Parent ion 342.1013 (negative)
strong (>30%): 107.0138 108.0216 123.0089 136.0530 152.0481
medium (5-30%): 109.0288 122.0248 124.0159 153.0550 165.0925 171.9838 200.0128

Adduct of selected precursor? [M-H]-. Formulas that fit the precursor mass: C13H23F2NO3S2 (-0.5 ppm), C15H21NO6S (-1.1 ppm), C14H11F2N9 (-5.7 ppm), C19H21NOS2 (+6.2 ppm), C18H17NO6 (+8.7 ppm); 68 CHNOPSFCl formulas within 10 ppm. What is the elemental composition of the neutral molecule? C15H21NO6S. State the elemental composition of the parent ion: C15H20NO6S-. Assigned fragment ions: 165.0925 C10H13O2-; 136.0530 C8H8O2-. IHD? 6. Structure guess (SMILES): CCOc1ccc(S(=O)(=O)N2CCC(C(=O)O)C2)cc1OCC. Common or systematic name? 1-(3,4-diethoxybenzenesulfonyl)pyrrolidine-3-carboxylic acid. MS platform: Bruker timsTOF Pro 2. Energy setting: 60 eV. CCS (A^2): 176.1.
